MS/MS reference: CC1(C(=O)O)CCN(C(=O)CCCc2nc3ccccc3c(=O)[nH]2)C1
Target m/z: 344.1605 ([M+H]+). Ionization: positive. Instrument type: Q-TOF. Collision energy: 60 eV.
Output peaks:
big peaks (>30%):
187.087 [C11H11N2O+], 173.072 [C10H9N2O+]
mid-size peaks (5-30%):
170.060 [C11H8NO+], 169.077 [C11H9N2+], 161.072 [C9H9N2O+], 146.061 [C9H8NO+], 144.082, 144.045 [C9H6NO+], 120.045 [C7H6NO+], 92.050 [C6H6N+], 84.081 [C5H10N+]
small peaks (<5%):
145.042 [C8H5N2O+], 132.045 [C8H6NO+], 130.066, 115.055
CCS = 182.3
